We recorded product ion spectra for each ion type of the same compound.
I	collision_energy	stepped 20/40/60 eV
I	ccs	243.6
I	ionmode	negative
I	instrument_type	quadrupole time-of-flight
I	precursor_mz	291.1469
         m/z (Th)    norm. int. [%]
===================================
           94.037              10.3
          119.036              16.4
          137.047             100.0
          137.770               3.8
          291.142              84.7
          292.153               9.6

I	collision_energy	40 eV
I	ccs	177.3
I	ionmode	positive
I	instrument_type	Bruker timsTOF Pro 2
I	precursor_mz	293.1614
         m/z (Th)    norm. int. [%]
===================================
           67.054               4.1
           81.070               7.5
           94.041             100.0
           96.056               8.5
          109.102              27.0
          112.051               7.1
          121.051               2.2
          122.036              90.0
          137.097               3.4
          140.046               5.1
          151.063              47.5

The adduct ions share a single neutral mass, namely 292.1542 from 291.1469 as [M-H]-, 292.1541 from 293.1614 as [M+H]+.
formula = C14H20N4O3
fragments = from the [M+H]+ precursor, 151.063 C6H7N4O+; 122.036 C5H4N3O+; 109.102 C8H13+; 96.056 C4H6N3+; 94.041 C4H4N3+
smiles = Nc1nccnc1C(=O)NCC(C(=O)O)C1CCCCC1
